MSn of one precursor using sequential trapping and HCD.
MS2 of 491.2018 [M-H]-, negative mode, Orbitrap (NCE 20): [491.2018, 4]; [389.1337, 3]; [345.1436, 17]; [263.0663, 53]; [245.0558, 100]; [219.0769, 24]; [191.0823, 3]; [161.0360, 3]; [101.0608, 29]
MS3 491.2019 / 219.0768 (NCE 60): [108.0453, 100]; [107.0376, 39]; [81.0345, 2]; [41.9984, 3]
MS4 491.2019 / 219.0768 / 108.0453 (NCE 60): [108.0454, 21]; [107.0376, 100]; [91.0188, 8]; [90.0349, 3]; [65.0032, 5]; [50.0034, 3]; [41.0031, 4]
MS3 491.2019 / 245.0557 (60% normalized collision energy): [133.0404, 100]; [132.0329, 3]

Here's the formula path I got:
C24H31N2O9-, minus C13H20O6 gives C11H11N2O3-, minus C5H5NO2 gives C6H6NO-
C24H31N2O9-, minus C12H22O5 gives C12H9N2O4-
- Formula: C24H32N2O9
- What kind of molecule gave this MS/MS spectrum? Benzoic acids and derivatives
- Inferred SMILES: c1cc(NC=O)c(O)c(C(=O)NC(=CC)C(=O)OC(C)C(OC(=O)C(C)CC)C(CC)C(=O)O)c1
- Compound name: 2-ethyl-4-[(z)-2-[(3-formamido-2-hydroxybenzoyl)amino]but-2-enoyl]oxy-3-(2-methylbutanoyloxy)pentanoic acid
